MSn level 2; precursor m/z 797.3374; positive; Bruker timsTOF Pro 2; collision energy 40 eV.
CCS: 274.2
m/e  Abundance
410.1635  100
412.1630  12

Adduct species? [2M+Na]+. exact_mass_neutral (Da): 387.1729. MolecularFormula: C19H25N5O2S.
